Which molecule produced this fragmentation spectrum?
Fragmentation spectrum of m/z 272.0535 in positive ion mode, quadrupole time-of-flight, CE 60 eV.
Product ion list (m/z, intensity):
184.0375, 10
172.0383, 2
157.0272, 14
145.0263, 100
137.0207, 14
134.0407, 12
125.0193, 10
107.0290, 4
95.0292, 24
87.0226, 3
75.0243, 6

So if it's [M+H]+, the molecule itself is 272.0535 - 1.0073 = 271.0462 Da.
Formula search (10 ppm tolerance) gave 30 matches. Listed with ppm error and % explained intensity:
C12H8F3NO3 +2.2 ppm, 100%
C10H5F4N5 -7.0 ppm, 100%
C10H8ClF2N5 +9.6 ppm, 100%
Fragments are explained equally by C12H8F3NO3 and C10H5F4N5; identified formula C12H8F3NO3 (+2.2 ppm, RDBE 8).
Assign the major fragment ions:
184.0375 C9H5F3N+, loss of C3H4O3
145.0263 C7H4F3+, loss of C5H5NO3
125.0193 C7H3F2+, loss of C5H6FNO3
107.0290 C7H4F+, loss of C5H5F2NO3
Output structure Cc1onc(-c2ccc(C(F)(F)F)cc2)c1C(=O)O, formula C12H8F3NO3.
